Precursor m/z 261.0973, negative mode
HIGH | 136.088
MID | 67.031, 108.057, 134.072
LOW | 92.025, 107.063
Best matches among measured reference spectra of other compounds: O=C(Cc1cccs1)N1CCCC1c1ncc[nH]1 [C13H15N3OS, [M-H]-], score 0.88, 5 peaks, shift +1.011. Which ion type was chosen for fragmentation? [M-H]-. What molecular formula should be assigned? C10H13F3N4O. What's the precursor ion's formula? C10H12F3N4O-. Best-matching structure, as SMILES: C1(c2ccn[nH]2)CCCN1C(=O)NCC(F)(F)F. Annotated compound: 2-(1H-pyrazol-5-yl)-N-(2,2,2-trifluoroethyl)pyrrolidine-1-carboxamide. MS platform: Bruker timsTOF Pro 2. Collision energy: 40 eV. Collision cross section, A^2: 153.2.
